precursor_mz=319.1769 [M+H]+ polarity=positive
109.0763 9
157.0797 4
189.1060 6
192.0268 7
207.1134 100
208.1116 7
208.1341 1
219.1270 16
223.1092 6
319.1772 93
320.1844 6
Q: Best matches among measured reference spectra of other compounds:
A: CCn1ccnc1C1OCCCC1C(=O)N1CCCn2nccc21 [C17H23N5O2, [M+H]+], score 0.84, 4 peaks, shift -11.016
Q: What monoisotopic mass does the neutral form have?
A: 318.1692
Q: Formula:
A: C16H22N4O3
Q: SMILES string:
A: Cn1cc(C2OCCCC2C(=O)N2CC(=O)N(C3CC3)C2)cn1
Q: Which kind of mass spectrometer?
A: Bruker timsTOF Pro 2
Q: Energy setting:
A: 20 eV
Q: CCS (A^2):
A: 167.1
